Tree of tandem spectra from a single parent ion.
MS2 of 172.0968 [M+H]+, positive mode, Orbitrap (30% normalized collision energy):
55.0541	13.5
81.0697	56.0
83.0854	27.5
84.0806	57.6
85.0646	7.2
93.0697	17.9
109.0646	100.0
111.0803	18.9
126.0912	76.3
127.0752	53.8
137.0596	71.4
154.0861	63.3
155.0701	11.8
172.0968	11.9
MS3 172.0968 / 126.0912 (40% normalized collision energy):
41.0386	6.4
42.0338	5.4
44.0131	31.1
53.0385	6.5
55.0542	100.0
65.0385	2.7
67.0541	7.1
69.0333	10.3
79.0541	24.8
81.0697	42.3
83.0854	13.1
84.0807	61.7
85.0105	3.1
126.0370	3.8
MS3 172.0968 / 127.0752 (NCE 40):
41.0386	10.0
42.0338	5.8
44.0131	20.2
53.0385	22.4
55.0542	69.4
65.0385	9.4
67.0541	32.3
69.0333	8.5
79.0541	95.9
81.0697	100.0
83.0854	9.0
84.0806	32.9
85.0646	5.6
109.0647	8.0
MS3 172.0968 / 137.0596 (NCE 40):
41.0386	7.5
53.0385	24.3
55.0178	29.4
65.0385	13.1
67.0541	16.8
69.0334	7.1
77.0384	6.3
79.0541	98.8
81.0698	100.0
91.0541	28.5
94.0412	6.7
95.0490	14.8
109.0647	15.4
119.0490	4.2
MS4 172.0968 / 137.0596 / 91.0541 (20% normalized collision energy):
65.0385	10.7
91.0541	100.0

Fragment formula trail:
C8H14NO3+, minus CH2O2 gives C7H12NO+
C8H14NO3+, minus CH3NO gives C7H11O2+
C8H14NO3+, minus H5NO gives C8H9O2+, minus CH2O2 gives C7H7+
Identify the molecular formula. C8H13NO3
In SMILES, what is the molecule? CC1(CCC(=O)O)CCC(=O)N1
